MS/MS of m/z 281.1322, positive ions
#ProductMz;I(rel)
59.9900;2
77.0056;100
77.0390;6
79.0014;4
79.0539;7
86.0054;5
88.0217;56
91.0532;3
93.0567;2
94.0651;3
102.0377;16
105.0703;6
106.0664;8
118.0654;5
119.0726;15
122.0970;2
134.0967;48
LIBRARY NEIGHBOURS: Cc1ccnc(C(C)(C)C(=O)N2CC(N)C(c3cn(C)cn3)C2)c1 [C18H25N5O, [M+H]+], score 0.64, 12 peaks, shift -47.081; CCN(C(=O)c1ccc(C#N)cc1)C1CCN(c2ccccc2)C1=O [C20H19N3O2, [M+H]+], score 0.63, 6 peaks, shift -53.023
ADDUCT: [M+H]+
NEUTRAL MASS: 280.1245
FORMULA: C14H20N2O2S
FRAGMENTS: 134.0967 C9H12N+, 88.0217 C3H6NS+, 77.0056 C2H5OS+
DIAGNOSTIC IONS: 77.0390 = phenyl
GROUPS: amide, tertiary amine, benzene ring
SMILES: CCc1cccc(NC(=O)CN2CCS(=O)CC2)c1
INSTRUMENT: Bruker timsTOF Pro 2
COLLISION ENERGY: 60 eV
CCS: 171.6
